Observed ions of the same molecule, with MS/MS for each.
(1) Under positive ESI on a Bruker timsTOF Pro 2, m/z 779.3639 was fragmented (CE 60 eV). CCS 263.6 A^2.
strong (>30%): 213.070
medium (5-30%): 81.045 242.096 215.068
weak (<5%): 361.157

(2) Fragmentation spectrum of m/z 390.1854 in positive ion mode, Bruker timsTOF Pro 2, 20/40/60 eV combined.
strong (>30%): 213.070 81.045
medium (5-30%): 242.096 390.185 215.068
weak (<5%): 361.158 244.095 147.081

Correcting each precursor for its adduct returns 389.1783 from 779.3639 as [2M+H]+; 389.1781 from 390.1854 as [M+H]+.
Q: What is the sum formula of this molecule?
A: C20H27N3O3S
Q: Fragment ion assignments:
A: from the [M+H]+ precursor, 361.158 C19H25N2O3S+; 81.045 C4H5N2+
Q: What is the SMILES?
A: CC1(n2cc(CNCC3CCOC3c3ccccc3)cn2)CCS(=O)(=O)C1
